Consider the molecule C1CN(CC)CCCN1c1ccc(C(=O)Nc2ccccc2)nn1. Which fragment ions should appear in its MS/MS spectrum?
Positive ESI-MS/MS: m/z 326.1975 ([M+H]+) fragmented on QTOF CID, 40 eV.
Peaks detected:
77.0386;0.04
84.0810;0.06
86.0968;0.24
92.0497;0.14
108.0558;0.08
120.0450;0.19
122.0354;0.03
136.0872;0.35
177.1020;0.02
227.0934;0.19
241.1077;0.04
253.1087;0.02
255.1245;1.00
281.1399;0.08
283.1561;0.03
